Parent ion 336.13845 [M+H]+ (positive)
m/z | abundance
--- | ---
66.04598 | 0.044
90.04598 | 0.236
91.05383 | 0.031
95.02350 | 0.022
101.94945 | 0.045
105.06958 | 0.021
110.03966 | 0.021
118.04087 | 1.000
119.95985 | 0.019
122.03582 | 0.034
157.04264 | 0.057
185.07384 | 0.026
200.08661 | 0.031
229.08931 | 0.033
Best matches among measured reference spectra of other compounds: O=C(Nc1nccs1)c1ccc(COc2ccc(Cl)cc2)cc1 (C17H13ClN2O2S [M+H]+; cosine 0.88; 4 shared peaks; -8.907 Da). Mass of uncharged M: 335.1322. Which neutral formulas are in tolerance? C16H18F5NO (+0.9 ppm), C14H26NO4PS (-2.5 ppm), C21H18FNO2 (-2.9 ppm), C19H17F4N (+4.4 ppm); 28 CHNOPSFCl formulas within 5 ppm. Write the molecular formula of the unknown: C21H18FNO2. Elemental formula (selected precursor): C21H19FNO2+. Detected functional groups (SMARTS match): amide, benzene ring, aryl fluoride. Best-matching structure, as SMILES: C(Oc1cccc(C)c1)c1ccc(C(=O)Nc2ccc(F)cc2)cc1. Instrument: Orbitrap ID-X. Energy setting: NCE 60%.
